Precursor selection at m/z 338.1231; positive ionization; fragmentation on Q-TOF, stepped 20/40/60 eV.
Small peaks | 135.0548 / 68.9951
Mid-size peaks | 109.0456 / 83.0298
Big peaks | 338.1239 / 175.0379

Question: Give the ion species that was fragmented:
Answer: [M+H]+
Question: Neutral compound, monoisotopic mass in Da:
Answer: 337.1150
Question: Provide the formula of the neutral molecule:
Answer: C15H14F3N5O
Question: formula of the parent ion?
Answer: C15H15F3N5O+
Question: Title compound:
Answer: 9-ethyl-N-{[3-(trifluoromethoxy)phenyl]methyl}-9H-purin-6-amine
Question: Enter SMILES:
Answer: CCn1cnc2c(NCc3cccc(OC(F)(F)F)c3)ncnc21
